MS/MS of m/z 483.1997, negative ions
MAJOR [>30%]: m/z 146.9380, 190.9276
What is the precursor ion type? [M+Cl]-
Composition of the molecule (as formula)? C21H36O10
Precursor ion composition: C21H36ClO10-
MS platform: Orbitrap ID-X
CE: 30% (normalized)
